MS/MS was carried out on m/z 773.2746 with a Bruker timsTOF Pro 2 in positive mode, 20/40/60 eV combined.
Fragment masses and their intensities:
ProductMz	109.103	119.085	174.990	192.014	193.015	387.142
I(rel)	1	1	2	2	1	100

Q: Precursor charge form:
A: [2M+H]+
Q: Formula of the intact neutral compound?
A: C17H26N2O4S2
Q: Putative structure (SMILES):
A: CS(=O)(=O)c1ccc(CNC(=O)NC2CCC3(CCOCC3)CC2)s1
